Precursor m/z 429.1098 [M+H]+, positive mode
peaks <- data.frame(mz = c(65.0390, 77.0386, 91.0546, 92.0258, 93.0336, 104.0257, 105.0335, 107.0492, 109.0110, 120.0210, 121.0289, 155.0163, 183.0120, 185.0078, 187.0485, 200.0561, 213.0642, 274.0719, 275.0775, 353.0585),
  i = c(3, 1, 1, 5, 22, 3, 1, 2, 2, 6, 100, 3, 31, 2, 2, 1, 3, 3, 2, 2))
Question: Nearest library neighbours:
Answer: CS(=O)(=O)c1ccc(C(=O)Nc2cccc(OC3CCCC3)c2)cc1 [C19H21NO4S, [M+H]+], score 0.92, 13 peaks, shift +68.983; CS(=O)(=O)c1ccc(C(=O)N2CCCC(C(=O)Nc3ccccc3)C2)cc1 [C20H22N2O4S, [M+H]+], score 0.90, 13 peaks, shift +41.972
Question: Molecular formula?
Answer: C19H19F3N2O4S
Question: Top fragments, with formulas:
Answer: 213.0642 C10H8F3N2+; 155.0163 C7H7O2S+
Question: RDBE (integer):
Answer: 10
Question: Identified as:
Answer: 4-methanesulfonyl-N-[2-(morpholin-4-yl)-5-(trifluoromethyl)phenyl]benzamide
Question: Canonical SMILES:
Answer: CS(=O)(=O)c1ccc(C(=O)Nc2cc(C(F)(F)F)ccc2N2CCOCC2)cc1
Question: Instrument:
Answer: Bruker timsTOF Pro 2
Question: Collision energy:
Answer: 60 eV
Question: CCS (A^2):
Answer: 203.5
